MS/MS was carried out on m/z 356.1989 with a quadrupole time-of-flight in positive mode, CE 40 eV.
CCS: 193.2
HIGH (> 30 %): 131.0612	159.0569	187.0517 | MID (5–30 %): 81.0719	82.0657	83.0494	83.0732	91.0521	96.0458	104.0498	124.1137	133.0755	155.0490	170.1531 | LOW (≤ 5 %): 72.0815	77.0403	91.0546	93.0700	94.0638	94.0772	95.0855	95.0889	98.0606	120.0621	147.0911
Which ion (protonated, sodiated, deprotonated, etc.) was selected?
[M+H]+
Formula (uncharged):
C20H25N3O3
Best-matching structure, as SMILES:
CCOC1CC(N(C)C(=O)Cn2c(=O)cnc3ccccc32)C12CCC2
Known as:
N-{3-ethoxyspiro[3.3]heptan-1-yl}-N-methyl-2-(2-oxo-1,2-dihydroquinoxalin-1-yl)acetamide
